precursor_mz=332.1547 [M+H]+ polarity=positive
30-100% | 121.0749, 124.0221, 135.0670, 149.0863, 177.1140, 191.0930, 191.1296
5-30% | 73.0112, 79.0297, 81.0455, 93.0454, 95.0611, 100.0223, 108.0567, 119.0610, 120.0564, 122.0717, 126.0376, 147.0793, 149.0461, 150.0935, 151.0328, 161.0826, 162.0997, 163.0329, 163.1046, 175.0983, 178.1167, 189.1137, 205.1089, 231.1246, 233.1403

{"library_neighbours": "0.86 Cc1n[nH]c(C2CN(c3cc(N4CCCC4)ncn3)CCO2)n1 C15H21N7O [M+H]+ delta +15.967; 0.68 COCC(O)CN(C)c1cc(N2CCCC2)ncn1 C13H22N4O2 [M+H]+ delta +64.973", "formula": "C16H21N5OS", "smiles": "Cc1csc(C2CN(c3cc(N4CCCC4)ncn3)CCO2)n1", "instrument": "Bruker timsTOF Pro 2", "collision_energy": "60 eV", "ccs": "177.9"}
